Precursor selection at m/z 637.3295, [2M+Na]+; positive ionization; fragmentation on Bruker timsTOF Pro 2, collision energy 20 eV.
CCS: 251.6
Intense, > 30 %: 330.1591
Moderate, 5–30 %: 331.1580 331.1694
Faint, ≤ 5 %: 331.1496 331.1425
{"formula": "C16H22FN3O2", "rdbe": "7"}
